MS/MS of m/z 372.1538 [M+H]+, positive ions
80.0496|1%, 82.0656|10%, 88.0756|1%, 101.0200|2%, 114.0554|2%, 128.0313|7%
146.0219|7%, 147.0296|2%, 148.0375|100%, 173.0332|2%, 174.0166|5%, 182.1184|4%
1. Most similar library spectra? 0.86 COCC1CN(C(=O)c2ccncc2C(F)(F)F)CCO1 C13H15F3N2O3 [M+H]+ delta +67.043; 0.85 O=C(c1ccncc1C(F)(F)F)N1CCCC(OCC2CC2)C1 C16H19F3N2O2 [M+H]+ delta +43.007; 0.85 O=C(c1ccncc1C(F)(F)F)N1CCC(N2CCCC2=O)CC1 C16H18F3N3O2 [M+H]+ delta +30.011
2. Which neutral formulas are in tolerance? C15H25F3NO4P (-2.2 ppm), C17H20F3N3O3 (+2.3 ppm), C15H25N5O2S2 (+4.2 ppm), C15H20ClF2N7 (+7.7 ppm), C14H29NO6S2 (+7.8 ppm); 80 CHNOPSFCl formulas within 10 ppm
3. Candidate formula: C17H20F3N3O3
4. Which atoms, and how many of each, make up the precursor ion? C17H21F3N3O3+
5. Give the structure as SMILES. O=C(c1ccncc1C(F)(F)F)N1CCC(C(=O)N2CCOCC2)CC1
6. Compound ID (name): 4-{1-[3-(trifluoromethyl)pyridine-4-carbonyl]piperidine-4-carbonyl}morpholine
7. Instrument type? Bruker timsTOF Pro 2
8. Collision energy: 60 eV
9. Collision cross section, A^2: 185.1
